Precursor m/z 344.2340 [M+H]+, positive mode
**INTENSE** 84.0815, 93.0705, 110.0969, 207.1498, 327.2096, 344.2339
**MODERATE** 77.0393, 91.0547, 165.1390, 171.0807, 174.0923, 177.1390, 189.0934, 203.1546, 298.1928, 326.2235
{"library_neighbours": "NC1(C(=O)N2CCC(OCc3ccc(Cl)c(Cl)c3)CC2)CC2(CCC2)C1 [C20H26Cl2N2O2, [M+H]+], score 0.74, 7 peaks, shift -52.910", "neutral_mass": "343.2260", "candidate_formulas": "C13H29N9S (+0.2 ppm), C15H32F3N3S (-0.5 ppm), C20H29N3O2 (+2.2 ppm), C19H34ClNO2 (-3.2 ppm); 21 CHNOPSFCl formulas within 10 ppm", "formula": "C20H29N3O2", "rdbe": "8", "smiles": "C1CC(Nc2cccc(OC)c2)CCN1C(=O)C1(N)CC2(CCC2)C1", "instrument": "Bruker timsTOF Pro 2", "collision_energy": "20/40/60 eV combined", "ccs": "187.6"}
